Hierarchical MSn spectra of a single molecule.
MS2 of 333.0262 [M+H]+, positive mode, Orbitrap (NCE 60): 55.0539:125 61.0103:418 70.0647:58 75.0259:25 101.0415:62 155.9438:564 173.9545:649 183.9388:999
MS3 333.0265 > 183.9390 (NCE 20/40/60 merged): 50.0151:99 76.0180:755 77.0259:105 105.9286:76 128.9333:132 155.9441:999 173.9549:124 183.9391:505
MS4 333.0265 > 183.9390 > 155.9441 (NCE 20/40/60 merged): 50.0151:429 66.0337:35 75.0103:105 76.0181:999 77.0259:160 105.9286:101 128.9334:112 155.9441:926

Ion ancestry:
C12H18BrN2O2S+ -(C6H15NOS)-> C6H3BrNO+ -(CO)-> C5H3BrN+
formula: C12H17BrN2O2S
smiles: COC(CCSC)CNC(=O)c1cncc(Br)c1
